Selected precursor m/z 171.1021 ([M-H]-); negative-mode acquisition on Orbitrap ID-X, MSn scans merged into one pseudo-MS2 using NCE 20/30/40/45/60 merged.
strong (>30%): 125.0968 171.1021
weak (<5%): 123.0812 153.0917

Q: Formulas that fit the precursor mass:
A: C9H16O3 (-3.3 ppm)
Q: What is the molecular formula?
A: C9H16O3
Q: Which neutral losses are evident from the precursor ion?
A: CH2O2 (formic acid (or H2O + CO)) to 125.0968
Q: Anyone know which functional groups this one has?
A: carboxylic acid, alcohol
Q: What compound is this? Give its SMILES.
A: O=C(O)C(O)CC1CCCCC1
